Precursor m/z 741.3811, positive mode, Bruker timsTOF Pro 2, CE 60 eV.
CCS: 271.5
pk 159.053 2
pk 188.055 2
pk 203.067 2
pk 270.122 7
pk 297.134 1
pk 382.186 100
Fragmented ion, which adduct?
[2M+Na]+
Chemical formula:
C18H25N5O3
Annotation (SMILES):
CCn1cc(OC2CCCC2NC(=O)c2nn3c(c2C)OCCC3)cn1
